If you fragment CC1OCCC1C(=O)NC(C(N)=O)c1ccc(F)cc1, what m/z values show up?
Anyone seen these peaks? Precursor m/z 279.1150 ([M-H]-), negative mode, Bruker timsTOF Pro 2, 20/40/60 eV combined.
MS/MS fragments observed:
[236.110, 100] [C13H15FNO2-];
[206.098, 75] [C12H13FNO-];
[218.099, 32] [C13H13FNO-];
[95.031, 12] [C6H4F-];
[122.040, 5] [C7H5FN-];
[279.113, 4] [C14H16FN2O3-]
Ion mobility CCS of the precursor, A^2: 164.1
